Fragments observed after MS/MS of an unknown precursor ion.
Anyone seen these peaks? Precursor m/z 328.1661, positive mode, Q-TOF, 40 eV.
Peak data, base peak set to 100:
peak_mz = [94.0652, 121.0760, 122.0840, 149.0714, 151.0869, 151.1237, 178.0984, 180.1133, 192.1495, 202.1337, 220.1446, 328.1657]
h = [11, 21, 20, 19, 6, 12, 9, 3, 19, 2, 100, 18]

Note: [M+H]+ assumed; M = 328.1661 - 1.0073 = 327.1588 Da.
Filtering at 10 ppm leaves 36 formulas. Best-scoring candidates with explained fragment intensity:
C18H21N3O3 +1.6 ppm, 100%
C15H22FN3O4 -1.9 ppm, 100%
C13H22ClN7O +4.2 ppm, 100%
C14H17N9O +9.8 ppm, 100%
Fragment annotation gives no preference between C18H21N3O3 and C14H17N9O; C18H21N3O3 is the formula (+1.6 ppm, RDBE 10).
Product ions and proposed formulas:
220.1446 C12H18N3O+, loss of C6H4O2
192.1495 C11H18N3+, loss of C7H4O3
149.0714 C8H9N2O+, loss of C10H13NO2
122.0840 C7H10N2+, loss of C11H12NO3
121.0760 C7H9N2+, loss of C11H13NO3
Proposed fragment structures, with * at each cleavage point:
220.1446 *CC(*)CN(C)C(=O)c1ccnc(N(C)C)c1
149.0714 *C(=O)c1ccnc(N(C)C)c1
122.0840 *c1ccnc(N(C)C)c1
121.0760 *c1ccnc(N(C)C)c1
It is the C18H21N3O3 compound drawn as CN(CC1COc2ccccc2O1)C(=O)c1ccnc(N(C)C)c1.
